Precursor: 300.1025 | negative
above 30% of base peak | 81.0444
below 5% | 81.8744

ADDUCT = [M-H]-
FORMULA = C12H19N3O4S
PRECURSOR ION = C12H18N3O4S-
SMILES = O=S(=O)(c1cn[nH]c1C)N1CCCCCCC1C(=O)O
NAME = 1-[(5-methyl-1H-pyrazol-4-yl)sulfonyl]azocane-2-carboxylic acid
INSTRUMENT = Bruker timsTOF Pro 2
COLLISION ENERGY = 60 eV
CCS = 181.1
